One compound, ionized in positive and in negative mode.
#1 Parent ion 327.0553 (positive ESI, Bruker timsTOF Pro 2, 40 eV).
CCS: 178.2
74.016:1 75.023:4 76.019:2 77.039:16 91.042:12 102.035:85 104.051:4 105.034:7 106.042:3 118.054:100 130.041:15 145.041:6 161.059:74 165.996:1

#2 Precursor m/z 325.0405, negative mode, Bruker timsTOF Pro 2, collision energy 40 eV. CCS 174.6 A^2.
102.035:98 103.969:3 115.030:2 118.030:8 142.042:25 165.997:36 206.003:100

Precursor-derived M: 326.0480 from 327.0553 as [M+H]+, 326.0478 from 325.0405 as [M-H]-.
1. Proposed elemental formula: C15H10N4O3S
2. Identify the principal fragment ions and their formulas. from the [M-H]- precursor, 206.003 C8H4N3O2S-, 165.997 C7H4NO2S-, 142.042 C8H4N3-, 102.035 C7H4N-
3. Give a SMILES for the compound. N#Cc1cccc(S(=O)(=O)Nc2nnc(-c3ccccc3)o2)c1
